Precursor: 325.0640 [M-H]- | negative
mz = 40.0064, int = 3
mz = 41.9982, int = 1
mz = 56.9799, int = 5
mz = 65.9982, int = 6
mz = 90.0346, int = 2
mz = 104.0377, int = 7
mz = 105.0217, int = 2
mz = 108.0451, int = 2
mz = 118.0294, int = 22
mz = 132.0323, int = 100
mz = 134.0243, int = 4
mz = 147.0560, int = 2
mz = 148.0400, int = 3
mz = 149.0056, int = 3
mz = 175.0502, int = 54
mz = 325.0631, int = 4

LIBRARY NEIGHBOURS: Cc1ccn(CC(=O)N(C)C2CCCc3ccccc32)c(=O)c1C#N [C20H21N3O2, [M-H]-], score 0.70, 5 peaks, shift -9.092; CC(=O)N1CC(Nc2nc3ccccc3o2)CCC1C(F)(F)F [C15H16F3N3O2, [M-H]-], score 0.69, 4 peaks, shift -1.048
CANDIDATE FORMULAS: C10H8F6N6 (-0.6 ppm), C10H11FN8O2S (+0.9 ppm), C9H18N4O5S2 (-1.8 ppm), C10H16F5O4P (+2.0 ppm), C17H14N2O3S (-3.8 ppm); 44 CHNOPSFCl formulas within 5 ppm
FORMULA: C17H14N2O3S
FRAGMENTS: 175.0502 C9H7N2O2-, 132.0323 C7H4N2O-, 118.0294 C7H4NO-, 104.0377 C6H4N2-
GROUPS: alcohol, benzene ring, furan, thiophene
SMILES: OC(CNc1nc2ccccc2o1)c1ccc(-c2ccco2)s1
INSTRUMENT: Orbitrap ID-X, MSn scans merged into one pseudo-MS2
COLLISION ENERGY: NCE 15/20/40/60 merged
